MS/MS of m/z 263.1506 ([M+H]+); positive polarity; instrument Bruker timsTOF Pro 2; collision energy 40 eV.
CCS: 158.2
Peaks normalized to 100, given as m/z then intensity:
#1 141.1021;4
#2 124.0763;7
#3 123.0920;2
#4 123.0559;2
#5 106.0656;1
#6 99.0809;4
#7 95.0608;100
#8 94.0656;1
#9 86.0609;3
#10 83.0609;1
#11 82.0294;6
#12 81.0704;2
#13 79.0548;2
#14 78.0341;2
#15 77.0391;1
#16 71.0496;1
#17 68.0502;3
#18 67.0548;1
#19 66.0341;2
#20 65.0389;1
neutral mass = 262.1430
precursor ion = C13H19N4O2+
formula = C13H18N4O2
smiles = Cc1ccn(Cc2nc(C(C)C3CCCO3)no2)n1
